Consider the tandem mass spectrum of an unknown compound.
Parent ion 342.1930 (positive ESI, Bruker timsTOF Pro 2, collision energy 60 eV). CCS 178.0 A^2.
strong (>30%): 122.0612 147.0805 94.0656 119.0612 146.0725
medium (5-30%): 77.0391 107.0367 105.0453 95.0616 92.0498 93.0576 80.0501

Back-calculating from [M+H]+, 342.1930 - 1.0073 yields a neutral mass of 341.1857 Da.
Of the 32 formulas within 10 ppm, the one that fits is C18H23N5O2 (+1.6 ppm, RDBE 10).
Candidate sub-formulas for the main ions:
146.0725 C8H8N3+, loss of C10H16N2O2
122.0612 C7H8NO+, loss of C11H16N4O
119.0612 C7H7N2+, loss of C11H17N3O2
105.0453 C6H5N2+, loss of C12H19N3O2
95.0616 C5H7N2+, loss of C13H17N3O2
94.0656 C6H8N+, loss of C12H16N4O2
77.0391 C6H5+, loss of C12H19N5O2
Substructures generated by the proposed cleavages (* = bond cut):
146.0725 *C(c1ccnn1C)N(*)C1CC1
122.0612 *Cc1cccc(OC)n1
105.0453 *NCc1cccc(*)n1
95.0616 *C(*)c1ccnn1C
Solution: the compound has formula C18H23N5O2 and SMILES COc1cccc(CNC2CC(=O)N(C3CC3)C2c2ccnn2C)n1.
